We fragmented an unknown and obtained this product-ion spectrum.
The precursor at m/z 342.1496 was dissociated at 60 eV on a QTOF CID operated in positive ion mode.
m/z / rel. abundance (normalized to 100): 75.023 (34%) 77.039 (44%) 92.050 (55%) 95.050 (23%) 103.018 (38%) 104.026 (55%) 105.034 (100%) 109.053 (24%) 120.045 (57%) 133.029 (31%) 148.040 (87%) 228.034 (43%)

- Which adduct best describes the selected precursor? [M+H]+
- Neutral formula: C15H23N3O4S
- Tentative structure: CNS(=O)(=O)c1cc(C(=O)N2CCN(C)CC2C)ccc1OC
